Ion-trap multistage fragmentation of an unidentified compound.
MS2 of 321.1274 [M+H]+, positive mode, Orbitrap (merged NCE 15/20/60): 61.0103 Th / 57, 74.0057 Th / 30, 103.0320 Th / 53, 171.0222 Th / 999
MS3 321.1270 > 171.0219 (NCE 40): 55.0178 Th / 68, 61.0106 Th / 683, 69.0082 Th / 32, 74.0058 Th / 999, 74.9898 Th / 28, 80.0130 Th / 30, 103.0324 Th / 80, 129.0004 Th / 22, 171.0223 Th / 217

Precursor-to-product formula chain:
C16H21N2O3S+ -(C10H14O)-> C6H7N2O2S+
Question: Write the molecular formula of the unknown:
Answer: C16H20N2O3S
Question: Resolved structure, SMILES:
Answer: [nH]1c(SC)nc(O)c(Cc2ccc(OCCC)c(C)c2)c1=O
